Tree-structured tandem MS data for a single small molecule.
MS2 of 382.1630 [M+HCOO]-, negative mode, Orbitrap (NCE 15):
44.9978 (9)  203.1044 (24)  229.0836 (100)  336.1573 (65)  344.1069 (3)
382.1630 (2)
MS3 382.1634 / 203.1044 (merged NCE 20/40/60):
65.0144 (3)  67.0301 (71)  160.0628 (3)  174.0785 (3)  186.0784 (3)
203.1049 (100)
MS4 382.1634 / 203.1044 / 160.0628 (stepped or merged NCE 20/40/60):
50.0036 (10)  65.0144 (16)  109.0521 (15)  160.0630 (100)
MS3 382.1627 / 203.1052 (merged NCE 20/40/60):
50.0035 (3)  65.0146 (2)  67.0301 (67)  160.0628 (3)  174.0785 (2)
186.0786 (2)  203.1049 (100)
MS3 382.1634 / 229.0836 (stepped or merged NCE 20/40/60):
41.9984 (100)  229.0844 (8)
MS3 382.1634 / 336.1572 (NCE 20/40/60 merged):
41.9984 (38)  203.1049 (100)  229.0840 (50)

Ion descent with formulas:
C18H20N7O3-, minus C9H9NO3 gives C9H11N6-, minus C2H5N gives C7H6N5-
C18H20N7O3-, minus C8H11NO2 gives C10H9N6O-
C18H20N7O3-, minus CH2O2 gives C17H18N7O-
{"formula": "C17H19N7O", "smiles": "Cc1ccc(NC(=O)NCCNc2ccc(-n3cccn3)nn2)cc1"}
